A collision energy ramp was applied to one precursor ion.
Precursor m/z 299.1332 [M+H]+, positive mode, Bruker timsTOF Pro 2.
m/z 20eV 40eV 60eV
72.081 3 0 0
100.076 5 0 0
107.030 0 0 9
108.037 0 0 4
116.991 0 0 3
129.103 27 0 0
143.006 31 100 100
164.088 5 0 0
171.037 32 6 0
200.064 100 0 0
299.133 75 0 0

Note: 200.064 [C10H12ClFN+] is the top peak at low CE, replaced by 143.006 [C7H5ClF+] once the energy is high.
Fragments: 200.064 C10H12ClFN+; 171.037 C9H9ClF+; 143.006 C7H5ClF+; 129.103 C6H13N2O+
Formula: C15H20ClFN2O
Smiles: CC(Cc1ccc(F)cc1Cl)NCC(=O)NCC1CC1
